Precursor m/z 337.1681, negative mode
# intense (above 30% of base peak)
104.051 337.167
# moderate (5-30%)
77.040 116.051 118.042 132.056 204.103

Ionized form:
[M-H]-
Write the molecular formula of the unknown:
C19H22N4O2
What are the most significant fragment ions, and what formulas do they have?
204.103 C12H14NO2-; 118.042 C6H4N3-; 116.051 C8H6N-; 104.051 C7H6N-; 77.040 C6H5-
Product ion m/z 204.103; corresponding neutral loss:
C7H7N3
Substructure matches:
amide, benzene ring
Assigned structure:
CC(C)OCc1ccc(CNC(=O)Cn2nnc3ccccc32)cc1
Name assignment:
2-(1H-1,2,3-benzotriazol-1-yl)-N-({4-[(propan-2-yloxy)methyl]phenyl}methyl)acetamide
Which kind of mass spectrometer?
Bruker timsTOF Pro 2
Collision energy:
20 eV
CCS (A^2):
189.7
